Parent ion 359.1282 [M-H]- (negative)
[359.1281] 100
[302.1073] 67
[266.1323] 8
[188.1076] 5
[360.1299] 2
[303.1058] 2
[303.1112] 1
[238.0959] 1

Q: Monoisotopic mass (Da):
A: 360.1353
Q: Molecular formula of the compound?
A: C18H21ClN4O2
Q: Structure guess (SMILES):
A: Cc1ccccc1C(=O)NC1CCN(c2cnn(C)c(=O)c2Cl)CC1
Q: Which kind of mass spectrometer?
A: Bruker timsTOF Pro 2
Q: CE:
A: 20 eV
Q: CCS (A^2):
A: 191.3
